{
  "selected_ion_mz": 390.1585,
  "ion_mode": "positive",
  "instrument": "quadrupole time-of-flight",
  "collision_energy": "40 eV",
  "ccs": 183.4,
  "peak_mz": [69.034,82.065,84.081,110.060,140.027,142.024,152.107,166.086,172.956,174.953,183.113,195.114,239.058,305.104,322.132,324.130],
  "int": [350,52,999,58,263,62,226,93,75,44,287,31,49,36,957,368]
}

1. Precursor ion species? [M+H]+
2. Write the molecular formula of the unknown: C20H24ClN3O3
3. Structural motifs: amide, lactam, benzene ring, piperidine, aryl chloride
4. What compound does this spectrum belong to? 1-(3-chlorophenyl)-N-(1-cyclopropanecarbonylpiperidin-4-yl)-5-oxopyrrolidine-3-carboxamide
5. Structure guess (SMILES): O=C(NC1CCN(C(=O)C2CC2)CC1)C1CC(=O)N(c2cccc(Cl)c2)C1
